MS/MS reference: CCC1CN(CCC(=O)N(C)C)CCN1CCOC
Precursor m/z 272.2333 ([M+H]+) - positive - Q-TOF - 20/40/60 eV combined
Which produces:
70.065 = 8 <C4H8N+>, 82.065 = 7 <C5H8N+>, 97.077 = 7 <C5H9N2+>, 98.097 = 5 <C6H12N+>, 100.077 = 5 <C5H10NO+>, 111.092 = 53 <C6H11N2+>, 126.116 = 14 <C7H14N2+>, 156.127 = 38 <C8H16N2O+>, 185.166 = 100 <C10H21N2O+>, 272.234 = 52 <C14H30N3O2+>
